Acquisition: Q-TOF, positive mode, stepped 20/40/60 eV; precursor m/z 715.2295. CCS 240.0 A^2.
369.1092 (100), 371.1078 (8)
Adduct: [2M+Na]+
Formula: C14H22N2O6S
Fragments: 369.1092 C14H22N2NaO6S+
